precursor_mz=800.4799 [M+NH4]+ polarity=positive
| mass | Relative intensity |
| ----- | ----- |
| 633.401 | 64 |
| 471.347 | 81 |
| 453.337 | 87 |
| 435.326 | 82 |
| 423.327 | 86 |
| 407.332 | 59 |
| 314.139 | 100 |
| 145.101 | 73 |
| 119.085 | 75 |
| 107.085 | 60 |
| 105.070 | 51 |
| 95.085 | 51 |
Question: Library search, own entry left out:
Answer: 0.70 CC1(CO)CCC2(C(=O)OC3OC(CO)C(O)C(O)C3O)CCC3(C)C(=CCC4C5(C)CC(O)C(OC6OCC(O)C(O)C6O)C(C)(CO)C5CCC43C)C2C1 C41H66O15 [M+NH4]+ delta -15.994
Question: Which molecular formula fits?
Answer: C41H66O14
Question: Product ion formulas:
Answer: 633.401 C36H57O9+; 471.347 C30H47O4+; 453.337 C30H45O3+; 435.326 C30H43O2+; 423.327 C29H43O2+; 145.101 C11H13+; 119.085 C9H11+; 107.085 C8H11+
Question: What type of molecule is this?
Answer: Prenol lipids / Terpene glycosides
Question: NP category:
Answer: Terpenoids > Triterpenoids > Oleanane triterpenoids
Question: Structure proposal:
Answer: CC1(C)CCC2(C(=O)OC3OC(CO)C(O)C(O)C3O)CCC3(C)C(=CCC4C5(C)CC(O)C(OC6OCC(O)C(O)C6O)C(C)(CO)C5CCC43C)C2C1
Question: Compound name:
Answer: 3-Ara-28-Glc-Bayogenin
Question: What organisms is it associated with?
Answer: Medicago arabica
Question: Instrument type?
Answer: Orbitrap ID-X
Question: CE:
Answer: merged NCE 15/20/60
